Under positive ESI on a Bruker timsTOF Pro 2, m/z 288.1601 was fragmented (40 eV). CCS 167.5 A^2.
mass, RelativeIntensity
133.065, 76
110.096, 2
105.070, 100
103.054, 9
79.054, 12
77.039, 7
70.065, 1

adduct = [M+H]+
neutral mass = 287.1521
precursor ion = C17H22NO3+
fragments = 133.065 C9H9O+, 105.070 C8H9+, 103.054 C8H7+, 79.054 C6H7+, 77.039 C6H5+
diagnostic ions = 77.039 = phenyl
formula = C17H21NO3
rdbe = 8
groups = ester; lactam; benzene ring
smiles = Cc1cc(C)cc(C(=O)OCC2CC(=O)N(C3CC3)C2)c1
